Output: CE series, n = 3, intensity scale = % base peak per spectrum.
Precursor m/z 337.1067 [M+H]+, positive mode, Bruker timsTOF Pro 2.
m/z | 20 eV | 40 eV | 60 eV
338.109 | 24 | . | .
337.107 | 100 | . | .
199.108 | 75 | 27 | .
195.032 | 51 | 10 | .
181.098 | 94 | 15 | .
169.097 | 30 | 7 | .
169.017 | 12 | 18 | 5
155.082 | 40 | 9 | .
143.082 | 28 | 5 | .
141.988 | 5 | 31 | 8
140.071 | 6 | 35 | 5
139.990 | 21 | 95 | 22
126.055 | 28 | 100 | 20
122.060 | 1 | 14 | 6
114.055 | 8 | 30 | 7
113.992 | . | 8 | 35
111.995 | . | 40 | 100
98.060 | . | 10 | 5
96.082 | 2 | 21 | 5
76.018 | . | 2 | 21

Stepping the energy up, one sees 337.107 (C15H18ClN4O3+) lose its lead to 111.995 (C5H3ClN+).
{"fragments": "195.032 C9H8ClN2O+, 181.098 C9H13N2O2+, 169.097 C8H13N2O2+, 169.017 C7H6ClN2O+, 155.082 C7H11N2O2+, 143.082 C6H11N2O2+, 140.071 C7H10NO2+, 139.990 C6H3ClNO+", "formula": "C15H17ClN4O3", "smiles": "CNC(=O)C1CC(=O)N(C2CN(C(=O)c3cncc(Cl)c3)C2)C1"}
